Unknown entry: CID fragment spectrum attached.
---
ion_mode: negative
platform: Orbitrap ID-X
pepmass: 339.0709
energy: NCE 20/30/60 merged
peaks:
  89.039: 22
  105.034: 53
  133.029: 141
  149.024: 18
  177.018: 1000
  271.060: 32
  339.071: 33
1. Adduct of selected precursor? [M-H]-
2. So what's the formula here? C15H16O9
3. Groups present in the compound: phenol; alcohol; glycoside; benzene ring
4. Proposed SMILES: O=c1ccc2cc(O)c(OC3OC(CO)C(O)C(O)C3O)cc2o1
5. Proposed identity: Cichoriin
6. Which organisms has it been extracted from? Taraxacum officinale, Cichorium intybus, Fraxinus ornus and 2 more
